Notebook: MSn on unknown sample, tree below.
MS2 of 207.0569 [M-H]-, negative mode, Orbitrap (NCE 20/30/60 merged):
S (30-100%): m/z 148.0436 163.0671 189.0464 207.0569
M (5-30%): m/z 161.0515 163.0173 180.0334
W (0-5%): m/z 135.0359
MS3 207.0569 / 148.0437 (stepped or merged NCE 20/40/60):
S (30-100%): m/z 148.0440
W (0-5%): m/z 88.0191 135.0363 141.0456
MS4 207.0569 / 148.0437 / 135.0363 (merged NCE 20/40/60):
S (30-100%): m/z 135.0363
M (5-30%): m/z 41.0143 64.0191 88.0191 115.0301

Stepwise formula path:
C10H8FN2O2-, minus C2H3O2 gives C8H5FN2-, minus CH gives C7H4FN2-
Suggest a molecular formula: C10H9FN2O2. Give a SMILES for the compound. O=C(O)CCc1nc2c(F)cccc2[nH]1.
